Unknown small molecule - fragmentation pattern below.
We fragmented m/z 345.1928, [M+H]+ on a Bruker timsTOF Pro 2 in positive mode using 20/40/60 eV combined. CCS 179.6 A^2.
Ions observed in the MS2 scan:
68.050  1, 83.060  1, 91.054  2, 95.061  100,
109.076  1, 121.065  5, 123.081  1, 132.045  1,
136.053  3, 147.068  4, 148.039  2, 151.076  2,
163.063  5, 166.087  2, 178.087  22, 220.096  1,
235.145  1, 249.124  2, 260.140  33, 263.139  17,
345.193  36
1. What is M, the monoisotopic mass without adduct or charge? 344.1848
2. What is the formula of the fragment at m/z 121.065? C8H9O+
3. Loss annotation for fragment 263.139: C4H6N2
4. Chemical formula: C18H24N4O3
5. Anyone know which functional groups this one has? lactam, methoxy, tertiary amine, benzene ring, pyrazole
6. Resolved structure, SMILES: Cn1nccc1CN(C)C1CCN(c2cc(OC)cc(OC)c2)C1=O
